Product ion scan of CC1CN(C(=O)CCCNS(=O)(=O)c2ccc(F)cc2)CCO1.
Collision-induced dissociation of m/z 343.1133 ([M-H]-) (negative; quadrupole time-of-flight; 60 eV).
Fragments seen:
strong (>30%): 174.0034 [C6H5FNO2S-] 110.0419 95.0312 [C6H4F-]
medium (5-30%): 158.9933 [C6H4FO2S-] 111.0263 90.0352 79.9815 [H2NO2S-] 78.9737 [HNO2S-] 77.9665 [NO2S-]
weak (<5%): 63.9631 [O2S-] 61.9719 [NOS-]
CCS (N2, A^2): 177.4
